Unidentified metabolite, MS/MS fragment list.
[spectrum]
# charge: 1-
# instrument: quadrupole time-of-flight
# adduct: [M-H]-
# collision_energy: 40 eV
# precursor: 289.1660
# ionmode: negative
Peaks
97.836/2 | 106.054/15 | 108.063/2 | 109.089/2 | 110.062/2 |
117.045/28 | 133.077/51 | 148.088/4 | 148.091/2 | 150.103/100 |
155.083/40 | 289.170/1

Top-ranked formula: C15H22N4O2
Structure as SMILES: O=C1CCCCN1CC(=O)N1CCCCC1c1ncc[nH]1
